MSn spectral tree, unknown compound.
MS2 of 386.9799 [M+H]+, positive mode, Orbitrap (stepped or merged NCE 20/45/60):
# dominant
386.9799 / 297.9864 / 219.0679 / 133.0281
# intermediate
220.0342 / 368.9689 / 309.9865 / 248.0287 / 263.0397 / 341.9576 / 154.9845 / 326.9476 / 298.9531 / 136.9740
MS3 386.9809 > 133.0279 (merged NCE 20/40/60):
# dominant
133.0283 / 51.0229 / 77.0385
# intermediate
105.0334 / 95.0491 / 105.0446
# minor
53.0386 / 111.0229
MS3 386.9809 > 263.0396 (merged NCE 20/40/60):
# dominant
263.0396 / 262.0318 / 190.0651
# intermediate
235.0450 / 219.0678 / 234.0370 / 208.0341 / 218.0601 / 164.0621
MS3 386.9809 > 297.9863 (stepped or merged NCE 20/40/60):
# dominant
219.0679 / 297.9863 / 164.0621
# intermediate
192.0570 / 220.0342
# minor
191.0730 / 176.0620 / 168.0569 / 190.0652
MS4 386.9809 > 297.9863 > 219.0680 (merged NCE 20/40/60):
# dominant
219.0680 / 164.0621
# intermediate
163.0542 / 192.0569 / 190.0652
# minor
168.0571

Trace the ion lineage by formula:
C17H12BrN2O2S+ -(C9H7BrN2S)-> C8H5O2+
C17H12BrN2O2S+ -(CH3BrNO)-> C16H9NOS+
1. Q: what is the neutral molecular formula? C17H11BrN2O2S
2. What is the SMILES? O=C1OC(Nc2nc(-c3cccc(Br)c3)cs2)c2ccccc21
3. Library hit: 3-{[4-(3-bromophenyl)-1,3-thiazol-2-yl]amino}-2-benzofuran-1(3H)-one
